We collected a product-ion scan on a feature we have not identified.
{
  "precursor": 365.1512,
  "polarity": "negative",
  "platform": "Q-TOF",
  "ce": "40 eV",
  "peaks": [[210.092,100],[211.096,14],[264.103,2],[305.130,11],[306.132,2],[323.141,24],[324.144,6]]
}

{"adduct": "[M-H]-", "neutral_losses": "C2H2O (ketene) to 323.141", "formula": "C21H22N2O4", "groups": "amide; alcohol; benzene ring; pyrrolidine", "smiles": "CC(=O)N1CC(O)CC1C(=O)Nc1cccc(-c2ccc3c(c2)CCO3)c1"}
